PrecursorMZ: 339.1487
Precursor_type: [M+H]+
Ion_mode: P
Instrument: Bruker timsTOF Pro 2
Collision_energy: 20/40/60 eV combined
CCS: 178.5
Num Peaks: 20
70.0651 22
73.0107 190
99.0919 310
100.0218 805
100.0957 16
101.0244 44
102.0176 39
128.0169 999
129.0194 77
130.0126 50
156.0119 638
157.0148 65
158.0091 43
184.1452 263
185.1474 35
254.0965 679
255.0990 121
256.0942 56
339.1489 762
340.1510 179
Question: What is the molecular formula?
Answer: C15H22N4O3S
Question: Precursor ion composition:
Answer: C15H23N4O3S+
Question: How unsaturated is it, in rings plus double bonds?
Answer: 7
Question: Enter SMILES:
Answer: Cc1csc(=O)n1CC(=O)N1CCN(CC(=O)NC2CC2)CC1
